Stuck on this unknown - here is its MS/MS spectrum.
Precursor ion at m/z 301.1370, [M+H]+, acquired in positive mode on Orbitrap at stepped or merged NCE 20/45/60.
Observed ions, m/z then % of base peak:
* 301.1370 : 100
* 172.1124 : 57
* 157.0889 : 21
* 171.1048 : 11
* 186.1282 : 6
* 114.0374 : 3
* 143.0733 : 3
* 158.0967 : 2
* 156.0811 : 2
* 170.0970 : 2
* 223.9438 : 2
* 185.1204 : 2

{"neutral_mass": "300.1296", "precursor_ion": "C17H21N2OS+", "fragments": "172.1124 C12H14N+, 171.1048 C12H13N+, 157.0889 C11H11N+", "formula": "C17H20N2OS", "rdbe": "9", "groups": "amide, thioether, benzene ring, pyridine", "smiles": "CCc1ccc2nc(C)cc(C(=O)N3CCSCC3)c2c1", "name": "6-ETHYL-2-METHYL-4-(THIOMORPHOLINE-4-CARBONYL)QUINOLINE"}
